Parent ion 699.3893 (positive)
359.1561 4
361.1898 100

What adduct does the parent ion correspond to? [2M+Na]+. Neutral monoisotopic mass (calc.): 338.1994. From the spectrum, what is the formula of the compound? C21H26N2O2. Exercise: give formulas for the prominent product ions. 361.1898 C21H26N2NaO2+. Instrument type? Bruker timsTOF Pro 2. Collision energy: 20/40/60 eV combined. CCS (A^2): 266.4.
